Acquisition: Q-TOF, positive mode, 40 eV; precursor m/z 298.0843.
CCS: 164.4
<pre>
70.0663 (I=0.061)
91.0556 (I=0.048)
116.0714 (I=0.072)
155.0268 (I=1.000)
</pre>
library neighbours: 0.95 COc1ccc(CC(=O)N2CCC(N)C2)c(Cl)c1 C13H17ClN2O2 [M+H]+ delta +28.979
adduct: [M+H]+
candidate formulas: C14H16ClNO4 (+0.8 ppm), C16H7N7 (+2.5 ppm), C15H17ClFNS (+5.4 ppm), C12H15ClF3NO2 (+9.0 ppm), C10H20NO5PS (-10.0 ppm); 46 CHNOPSFCl formulas within 10 ppm
formula: C14H16ClNO4
smiles: COc1ccc(CC(=O)N2CCCC2C(=O)O)c(Cl)c1
